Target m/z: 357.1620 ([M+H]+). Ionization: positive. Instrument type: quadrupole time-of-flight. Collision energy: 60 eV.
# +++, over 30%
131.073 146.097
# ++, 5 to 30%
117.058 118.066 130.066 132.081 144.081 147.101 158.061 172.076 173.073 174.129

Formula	C20H21FN2O3
Groups	amide, benzene ring, aryl fluoride
Smiles	c1cc(F)ccc1OC(C)(C)C(=O)N1CCCc2c(C(N)=O)cccc21
